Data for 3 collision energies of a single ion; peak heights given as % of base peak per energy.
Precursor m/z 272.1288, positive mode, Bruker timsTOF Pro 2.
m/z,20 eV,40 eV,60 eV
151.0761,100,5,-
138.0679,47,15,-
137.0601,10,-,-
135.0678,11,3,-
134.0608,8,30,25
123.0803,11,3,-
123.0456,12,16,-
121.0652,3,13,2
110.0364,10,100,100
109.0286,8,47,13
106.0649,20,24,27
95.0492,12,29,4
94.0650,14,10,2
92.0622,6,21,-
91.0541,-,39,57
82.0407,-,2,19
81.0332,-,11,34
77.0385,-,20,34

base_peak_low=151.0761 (C9H11O2+); base_peak_high=110.0364 (C6H6O2+)
What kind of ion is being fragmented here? [M+H]+
Which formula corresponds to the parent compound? C16H17NO3
What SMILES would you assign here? c1cc(OCC(=O)Nc2ccccc2)ccc1OCC
